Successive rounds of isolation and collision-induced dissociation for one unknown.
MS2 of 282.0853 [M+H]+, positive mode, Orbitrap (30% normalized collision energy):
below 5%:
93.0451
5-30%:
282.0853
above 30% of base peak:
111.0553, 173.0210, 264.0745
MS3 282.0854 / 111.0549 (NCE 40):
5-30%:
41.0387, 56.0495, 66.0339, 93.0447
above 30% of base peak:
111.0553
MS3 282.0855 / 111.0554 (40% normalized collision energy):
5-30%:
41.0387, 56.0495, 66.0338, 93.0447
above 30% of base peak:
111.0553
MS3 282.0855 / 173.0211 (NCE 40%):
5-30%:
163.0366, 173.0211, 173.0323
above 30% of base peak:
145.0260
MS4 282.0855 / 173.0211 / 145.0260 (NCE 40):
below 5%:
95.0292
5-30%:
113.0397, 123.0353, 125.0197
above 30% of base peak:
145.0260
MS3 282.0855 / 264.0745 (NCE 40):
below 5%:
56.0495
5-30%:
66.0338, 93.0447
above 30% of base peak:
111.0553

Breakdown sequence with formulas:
C13H11F3N3O+, minus C5H7N3 gives C8H4F3O+, minus CO gives C7H4F3+
C13H11F3N3O+, minus H2O gives C13H9F3N3+
formula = C13H10F3N3O
class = Trifluoromethylbenzenes
name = TFAP
smiles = Nc1ccc(NC(=O)c2ccc(C(F)(F)F)cc2)nc1
